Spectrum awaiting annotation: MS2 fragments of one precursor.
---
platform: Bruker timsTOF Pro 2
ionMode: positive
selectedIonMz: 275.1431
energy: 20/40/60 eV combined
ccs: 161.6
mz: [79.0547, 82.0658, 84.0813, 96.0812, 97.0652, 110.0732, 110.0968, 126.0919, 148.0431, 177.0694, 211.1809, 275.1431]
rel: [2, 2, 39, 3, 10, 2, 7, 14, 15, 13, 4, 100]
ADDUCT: [M+H]+
FORMULA: C12H22N2O3S
SMILES: O=S(=O)(N1CCCCC1)N1CCC2(CCOC2)C1
